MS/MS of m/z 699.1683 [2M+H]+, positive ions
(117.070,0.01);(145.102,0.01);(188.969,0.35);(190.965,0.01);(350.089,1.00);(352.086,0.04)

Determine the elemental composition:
C17H19NO3S2
Precursor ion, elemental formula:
C34H39N2O6S4+
Tentative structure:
CS(=O)(=O)c1cc(C(=O)NCCC2CCc3ccccc32)cs1
MS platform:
Bruker timsTOF Pro 2
Energy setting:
stepped 20/40/60 eV
Collision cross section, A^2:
247.1
